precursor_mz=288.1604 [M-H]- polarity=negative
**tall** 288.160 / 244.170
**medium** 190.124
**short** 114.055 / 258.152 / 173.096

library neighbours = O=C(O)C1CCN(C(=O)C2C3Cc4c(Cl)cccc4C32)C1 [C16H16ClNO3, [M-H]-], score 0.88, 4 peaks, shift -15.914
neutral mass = 289.1678
candidate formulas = C15H25F2NS (+0.3 ppm), C17H23NO3 (-0.4 ppm), C7H21F2N7O3 (+1.0 ppm); 12 CHNOPSFCl formulas within 10 ppm
formula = C17H23NO3
fragments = 244.170 C16H22NO-; 190.124 C12H16NO-
rdbe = 7
name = 1-(2-benzyl-3-methylbutanoyl)pyrrolidine-3-carboxylic acid
smiles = CC(C)C(Cc1ccccc1)C(=O)N1CCC(C(=O)O)C1
instrument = Bruker timsTOF Pro 2
collision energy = 20 eV
ccs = 181.8
